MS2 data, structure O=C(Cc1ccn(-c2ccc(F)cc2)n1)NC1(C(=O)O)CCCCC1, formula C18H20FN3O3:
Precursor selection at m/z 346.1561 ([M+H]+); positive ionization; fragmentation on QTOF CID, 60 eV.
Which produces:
{"mz": 75.0233, "int": 3} C6H3+, {"mz": 79.0546, "int": 7} C6H7+, {"mz": 81.0702, "int": 23} C6H9+, {"mz": 95.0298, "int": 18} C6H4F+, {"mz": 98.0971, "int": 83} C6H12N+, {"mz": 101.0390, "int": 5}, {"mz": 121.0453, "int": 6}, {"mz": 122.0409, "int": 11}, {"mz": 128.0506, "int": 8}, {"mz": 134.0410, "int": 9}, {"mz": 135.0485, "int": 35}, {"mz": 146.0412, "int": 7} C9H5FN+, {"mz": 146.0542, "int": 2}, {"mz": 148.0565, "int": 53}, {"mz": 155.0610, "int": 6}, {"mz": 174.0585, "int": 7} C10H7FN2+, {"mz": 175.0675, "int": 100} C10H8FN2+
Ion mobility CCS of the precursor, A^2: 183.1
